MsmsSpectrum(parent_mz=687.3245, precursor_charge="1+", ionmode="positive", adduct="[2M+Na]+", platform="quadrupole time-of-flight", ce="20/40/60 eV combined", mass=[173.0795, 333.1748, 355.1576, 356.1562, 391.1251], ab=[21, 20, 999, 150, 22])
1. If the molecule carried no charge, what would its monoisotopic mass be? 332.1671
2. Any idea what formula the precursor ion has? C34H48N8NaO2S2+
3. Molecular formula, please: C17H24N4OS
4. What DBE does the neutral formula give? 8
5. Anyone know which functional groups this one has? tertiary amine, pyridine, pyrrolidine, thiazole
6. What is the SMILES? Cc1nc(CN2CCC(Oc3ccnc(CN(C)C)c3)C2)cs1
7. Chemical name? dimethyl({[4-({1-[(2-methyl-1,3-thiazol-4-yl)methyl]pyrrolidin-3-yl}oxy)pyridin-2-yl]methyl})amine
